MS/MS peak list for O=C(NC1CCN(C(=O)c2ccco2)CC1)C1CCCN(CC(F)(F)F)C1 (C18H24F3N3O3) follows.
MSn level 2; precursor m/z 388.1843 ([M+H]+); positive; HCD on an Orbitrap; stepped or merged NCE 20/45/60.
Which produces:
mz Relative Ion
166.084 100 C7H11F3N+
95.013 39 C5H3O2+
388.185 37 C18H25F3N3O3+
178.086 33 C10H12NO2+
195.113 18 C10H15N2O2+
138.052 16 C5H7F3N+
110.021 6 C3H3F3N+
194.079 6 C8H11F3NO+
124.039 6 C6H6NO2+
67.054 5 C5H7+
55.054 5 C4H7+
126.052 4 C4H7F3N+
